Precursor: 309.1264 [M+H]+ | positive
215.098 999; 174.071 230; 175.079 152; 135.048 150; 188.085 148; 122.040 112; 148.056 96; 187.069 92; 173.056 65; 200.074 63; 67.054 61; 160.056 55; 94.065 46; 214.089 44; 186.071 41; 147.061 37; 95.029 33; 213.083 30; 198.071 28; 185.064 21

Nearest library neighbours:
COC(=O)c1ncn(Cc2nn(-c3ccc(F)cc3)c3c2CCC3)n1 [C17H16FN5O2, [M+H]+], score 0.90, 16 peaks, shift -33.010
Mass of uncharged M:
308.1186
What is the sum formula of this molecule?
C16H13FN6
Precursor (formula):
C16H14FN6+
Assign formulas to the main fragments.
215.098 C13H12FN2+; 200.074 C12H9FN2+; 173.056 C7H5N6+
Proposed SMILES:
N#Cc1ncn(Cc2nn(-c3ccc(F)cc3)c3c2CCC3)n1
Which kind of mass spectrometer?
Bruker timsTOF Pro 2
Collision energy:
40 eV
CCS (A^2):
175.7
